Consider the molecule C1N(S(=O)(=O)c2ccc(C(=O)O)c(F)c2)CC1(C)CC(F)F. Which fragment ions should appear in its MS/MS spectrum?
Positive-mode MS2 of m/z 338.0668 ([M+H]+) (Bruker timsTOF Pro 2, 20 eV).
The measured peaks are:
+++ (over 30%): 202.9810 [C7H4FO4S+] 232.0072 [C8H7FNO4S+] 338.0664 [C13H15F3NO4S+]
++ (5 to 30%): 139.0197
+ (up to 5%): 96.0805 [C6H10N+] 99.0604 [C6H8F+] 116.0862 [C6H11FN+] 119.0659 [C6H9F2+] 167.0251 234.0046
Ion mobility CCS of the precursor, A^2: 168.0
